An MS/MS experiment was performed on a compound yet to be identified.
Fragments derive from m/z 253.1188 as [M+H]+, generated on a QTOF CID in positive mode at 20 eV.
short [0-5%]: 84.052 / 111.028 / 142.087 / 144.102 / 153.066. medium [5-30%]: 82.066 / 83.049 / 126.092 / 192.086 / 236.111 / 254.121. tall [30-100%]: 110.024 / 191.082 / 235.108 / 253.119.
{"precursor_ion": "C12H17N2O4+", "formula": "C12H16N2O4", "smiles": "Cc1ocnc1C(=O)N1CCC(CC(=O)O)CC1"}
